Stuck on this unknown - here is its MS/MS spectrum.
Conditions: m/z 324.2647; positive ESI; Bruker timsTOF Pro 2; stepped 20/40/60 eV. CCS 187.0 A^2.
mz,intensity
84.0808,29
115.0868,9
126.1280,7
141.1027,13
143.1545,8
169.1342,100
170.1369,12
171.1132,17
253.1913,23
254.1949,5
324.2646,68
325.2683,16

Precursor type [M+H]+; M(neutral) = 324.2647 - 1.0073 = 323.2574 Da.
7 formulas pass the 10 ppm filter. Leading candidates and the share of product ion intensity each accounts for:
C18H33N3O2 +0.5 ppm, 86%
C11H33N9S -1.7 ppm, 35%
C11H30FN9O +5.2 ppm, 22%
C14H29N9 +8.8 ppm, 18%
Formula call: C18H33N3O2 | +0.5 ppm | RDBE 4
Annotated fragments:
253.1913 C14H25N2O2+, loss of pyrrolidine (C4H9N)
171.1132 C8H15N2O2+, loss of C10H19N
169.1342 C9H17N2O+, loss of C9H17NO
143.1545 C8H19N2+, loss of C10H15NO2
141.1027 C7H13N2O+, loss of C11H21NO
115.0868 C5H11N2O+, loss of C13H23NO
84.0808 C5H10N+, loss of C13H24N2O2
Putative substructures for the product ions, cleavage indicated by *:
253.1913 *CCC(C)NC(=O)NC1CCOC2(CCCC2)C1
169.1342 *C(=O)NC(C)CCN1CCCC1
143.1545 *NC(C)CCN1CCCC1
115.0868 *CCC(C)NC(=O)N*
The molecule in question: 1-{6-oxaspiro[4.5]decan-9-yl}-3-[4-(pyrrolidin-1-yl)butan-2-yl]urea (C18H33N3O2), SMILES CC(CCN1CCCC1)NC(=O)NC1CCOC2(CCCC2)C1.
